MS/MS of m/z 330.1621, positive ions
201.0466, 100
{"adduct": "[M+H]+", "formula": "C20H24ClNO", "precursor_ion": "C20H25ClNO+", "fragments": "201.0466 C13H10Cl+", "class": "Benzenoids > Benzene and substituted derivatives > Diphenylmethanes", "name": "cloperastine", "smiles": "Clc1ccc(C(OCCN2CCCCC2)c2ccccc2)cc1", "instrument": "Orbitrap ID-X", "collision_energy": "NCE 20%"}
